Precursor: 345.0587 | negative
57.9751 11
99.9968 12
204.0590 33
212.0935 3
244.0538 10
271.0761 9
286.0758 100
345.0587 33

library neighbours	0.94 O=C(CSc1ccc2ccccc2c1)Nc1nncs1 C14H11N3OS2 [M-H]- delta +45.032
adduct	[M-H]-
formula	C14H14N6OS2
fragments	204.0590 C10H10N3S-; 99.9968 C2H2N3S-; 57.9751 CNS-
smiles	C(Sc1nnc(Cc2ccccc2)n1C)C(=O)Nc1nncs1
instrument	Orbitrap ID-X
collision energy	NCE 30
